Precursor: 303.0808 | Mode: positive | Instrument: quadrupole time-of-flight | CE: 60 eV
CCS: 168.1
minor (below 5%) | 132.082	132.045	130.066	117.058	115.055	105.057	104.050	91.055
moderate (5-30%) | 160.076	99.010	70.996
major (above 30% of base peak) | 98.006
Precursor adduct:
[M+H]+
Q: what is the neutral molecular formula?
C15H14N2O3S
Does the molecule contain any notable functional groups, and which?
ester, lactam, benzene ring, thiazole
What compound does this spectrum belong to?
(1,3-thiazol-5-yl)methyl 3-(2-oxopyrrolidin-1-yl)benzoate
Compound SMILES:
O=C1CCCN1c1cccc(C(=O)OCc2cncs2)c1
